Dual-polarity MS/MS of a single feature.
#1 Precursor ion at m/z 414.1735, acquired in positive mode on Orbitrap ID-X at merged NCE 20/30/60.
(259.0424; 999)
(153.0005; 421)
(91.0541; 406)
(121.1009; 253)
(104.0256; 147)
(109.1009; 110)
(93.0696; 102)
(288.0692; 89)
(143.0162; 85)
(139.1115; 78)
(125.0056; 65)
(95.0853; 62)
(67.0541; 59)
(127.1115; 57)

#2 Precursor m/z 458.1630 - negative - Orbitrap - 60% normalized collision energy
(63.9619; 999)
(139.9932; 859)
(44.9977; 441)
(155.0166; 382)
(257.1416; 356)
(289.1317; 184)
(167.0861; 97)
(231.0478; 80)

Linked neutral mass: 413.1662 from 414.1735 as [M+H]+; 413.1648 from 458.1630 as [M+HCOO]-
{"formula": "C23H27NO4S", "fragments": "from the [M+HCOO]- precursor, 231.0478 C13H11O2S-, 155.0166 C7H7O2S-, 139.9932 C6H4O2S-, 63.9619 O2S-", "smiles": "CC1(CNC(=O)c2cccc(S(=O)(=O)Cc3ccccc3)c2)CCOC1C1CC1"}
